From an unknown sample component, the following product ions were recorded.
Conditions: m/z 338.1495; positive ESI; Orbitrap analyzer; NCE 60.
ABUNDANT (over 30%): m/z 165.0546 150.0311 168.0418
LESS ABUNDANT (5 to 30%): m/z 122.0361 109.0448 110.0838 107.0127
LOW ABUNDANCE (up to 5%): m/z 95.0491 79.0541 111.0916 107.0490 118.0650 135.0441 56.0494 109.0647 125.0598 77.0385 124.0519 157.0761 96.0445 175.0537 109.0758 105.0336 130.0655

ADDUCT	[M+H]+
FORMULA	C19H19N3O3
SMILES	COc1cccc(OC)c1C(=O)Nc1cnn(-c2ccccc2)c1C
